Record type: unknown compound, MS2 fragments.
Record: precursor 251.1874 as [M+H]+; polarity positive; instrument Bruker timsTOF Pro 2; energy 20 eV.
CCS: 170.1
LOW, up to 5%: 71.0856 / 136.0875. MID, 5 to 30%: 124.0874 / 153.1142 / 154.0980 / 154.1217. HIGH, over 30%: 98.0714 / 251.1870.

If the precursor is [M+H]+, then M = 251.1874 - 1.0073 = 250.1801 Da.
Searched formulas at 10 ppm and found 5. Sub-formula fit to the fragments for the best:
C10H23FN4O2 -1.5 ppm, 16%
C13H22N4O +3.0 ppm, 100%
C11H27N2O2P -3.6 ppm, 96%
C12H27ClN2O -4.3 ppm, 3%
Final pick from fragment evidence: C13H22N4O, at +3.0 ppm, RDBE 5.
Identify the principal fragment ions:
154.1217 C9H16NO+, loss of C4H7N3
153.1142 C7H13N4+, loss of C6H10O
124.0874 C6H10N3+, loss of C7H13NO
98.0714 C4H8N3+, loss of C9H15NO
Explained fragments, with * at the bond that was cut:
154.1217 *C1CN(C(=O)CC(C)CC)C1
153.1142 *N1CC(n2nc(C)nc2C)C1
98.0714 *n1nc(C)nc1C
The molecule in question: 1-[3-(3,5-dimethyl-1H-1,2,4-triazol-1-yl)azetidin-1-yl]-3-methylpentan-1-one (C13H22N4O), SMILES CCC(C)CC(=O)N1CC(n2nc(C)nc2C)C1.
